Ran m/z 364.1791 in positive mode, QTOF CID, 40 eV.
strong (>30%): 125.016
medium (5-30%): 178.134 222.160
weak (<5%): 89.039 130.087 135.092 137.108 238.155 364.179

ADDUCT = [M+H]+
NEUTRAL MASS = 363.1714
PRECURSOR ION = C19H27ClN3O2+
FRAGMENTS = 222.160 C12H20N3O+; 178.134 C10H16N3+; 137.108 C8H13N2+; 135.092 C8H11N2+; 125.016 C7H6Cl+
DIAGNOSTIC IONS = 125.016 = chlorobenzyl
FORMULA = C19H26ClN3O2
RDBE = 8
GROUPS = alcohol, tertiary amine, benzene ring, piperidine, pyrazole, aryl chloride
SMILES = Cn1nccc1C1CCN(CC(O)COCc2ccccc2Cl)CC1
